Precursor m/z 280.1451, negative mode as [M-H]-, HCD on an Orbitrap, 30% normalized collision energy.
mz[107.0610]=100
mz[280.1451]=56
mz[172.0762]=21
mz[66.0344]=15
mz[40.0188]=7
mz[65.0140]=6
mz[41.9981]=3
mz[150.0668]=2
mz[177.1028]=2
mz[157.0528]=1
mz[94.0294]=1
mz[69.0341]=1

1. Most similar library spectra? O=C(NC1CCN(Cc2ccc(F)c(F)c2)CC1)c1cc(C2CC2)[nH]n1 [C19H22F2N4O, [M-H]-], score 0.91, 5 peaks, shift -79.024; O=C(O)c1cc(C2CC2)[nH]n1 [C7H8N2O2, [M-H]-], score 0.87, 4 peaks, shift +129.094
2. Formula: C17H19N3O
3. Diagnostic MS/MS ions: 41.9981 = cyanate
4. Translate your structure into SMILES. n1[nH]c(C2CC2)cc1C(=O)NC(c1ccccc1)C1CC1
